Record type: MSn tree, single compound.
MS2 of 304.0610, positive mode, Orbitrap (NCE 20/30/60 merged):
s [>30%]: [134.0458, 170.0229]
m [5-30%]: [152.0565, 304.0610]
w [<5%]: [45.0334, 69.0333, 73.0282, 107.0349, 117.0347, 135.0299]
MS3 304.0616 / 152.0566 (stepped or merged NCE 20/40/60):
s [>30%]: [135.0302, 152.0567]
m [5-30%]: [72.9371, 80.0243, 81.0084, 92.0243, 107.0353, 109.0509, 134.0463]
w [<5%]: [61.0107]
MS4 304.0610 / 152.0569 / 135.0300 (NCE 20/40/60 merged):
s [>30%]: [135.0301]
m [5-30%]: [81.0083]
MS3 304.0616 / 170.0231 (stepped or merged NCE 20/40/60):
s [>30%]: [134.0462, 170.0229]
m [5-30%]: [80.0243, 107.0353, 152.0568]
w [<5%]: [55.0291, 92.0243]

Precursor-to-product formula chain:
C10H12ClFN5O3+, minus C5H7FO3 gives C5H5ClN5+
adduct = [M+H]+
formula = C10H11ClFN5O3
name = Clofarabine
smiles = Nc1nc(Cl)nc2c1ncn2C1OC(CO)C(O)C1F
